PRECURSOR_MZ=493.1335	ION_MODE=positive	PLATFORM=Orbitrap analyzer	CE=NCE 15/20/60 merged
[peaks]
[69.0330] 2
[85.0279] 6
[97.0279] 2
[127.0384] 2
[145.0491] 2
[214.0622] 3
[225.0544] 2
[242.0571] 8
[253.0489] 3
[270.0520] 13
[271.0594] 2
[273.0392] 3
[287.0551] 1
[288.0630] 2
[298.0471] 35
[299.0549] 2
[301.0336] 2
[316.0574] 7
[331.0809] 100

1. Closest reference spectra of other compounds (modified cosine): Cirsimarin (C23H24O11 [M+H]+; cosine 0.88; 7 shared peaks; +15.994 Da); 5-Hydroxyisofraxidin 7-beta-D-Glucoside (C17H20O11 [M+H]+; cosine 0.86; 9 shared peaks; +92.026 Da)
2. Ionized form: [M+H]+
3. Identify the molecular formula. C23H24O12
4. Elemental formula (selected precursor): C23H25O12+
5. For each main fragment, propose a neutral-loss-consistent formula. 331.0809 C17H15O7+, 298.0471 C16H10O6+, 270.0520 C15H10O5+
6. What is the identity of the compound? 3-(beta-D-Glucopyranosyloxy)-1,7-dihydroxy-2,8-dimethoxy-6-methyl-9,10-anthracenedione
7. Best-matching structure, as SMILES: COc1c(OC2OC(CO)C(O)C(O)C2O)cc2c(c1O)C(=O)c1c(cc(C)c(O)c1OC)C2=O
